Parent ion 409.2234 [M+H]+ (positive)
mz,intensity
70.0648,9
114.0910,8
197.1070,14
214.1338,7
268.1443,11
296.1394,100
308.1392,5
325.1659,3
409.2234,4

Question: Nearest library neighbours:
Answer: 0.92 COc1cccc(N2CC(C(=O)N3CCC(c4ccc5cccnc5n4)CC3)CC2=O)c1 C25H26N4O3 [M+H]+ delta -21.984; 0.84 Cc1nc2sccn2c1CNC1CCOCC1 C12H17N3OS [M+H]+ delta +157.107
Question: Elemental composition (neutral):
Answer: C23H28N4O3
Question: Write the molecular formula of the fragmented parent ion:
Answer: C23H29N4O3+
Question: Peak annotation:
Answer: 325.1659 C18H21N4O2+, 308.1392 C18H18N3O2+, 296.1394 C17H18N3O2+, 268.1443 C16H18N3O+, 214.1338 C13H16N3+, 197.1070 C13H13N2+, 114.0910 C6H12NO+, 70.0648 C4H8N+
Question: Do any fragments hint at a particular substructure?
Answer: 70.0648 = pyrrolinium (proline/pyrrolidine immonium)
Question: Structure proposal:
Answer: c12ncccc1ccc(C1CCN(C(=O)C3CC(=O)N(C4CCOCC4)C3)CC1)n2
Question: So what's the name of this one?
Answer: 4-[4-(1,8-naphthyridin-2-yl)piperidine-1-carbonyl]-1-(oxan-4-yl)pyrrolidin-2-one
Question: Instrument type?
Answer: Orbitrap ID-X
Question: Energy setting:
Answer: NCE 45%
